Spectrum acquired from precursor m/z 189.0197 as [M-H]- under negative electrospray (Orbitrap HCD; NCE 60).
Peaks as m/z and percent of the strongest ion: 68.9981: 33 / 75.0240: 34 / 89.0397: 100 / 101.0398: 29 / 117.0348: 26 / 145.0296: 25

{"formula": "C10H6O4", "smiles": "O=C(O)c1ccc2c(=O)ccoc2c1"}
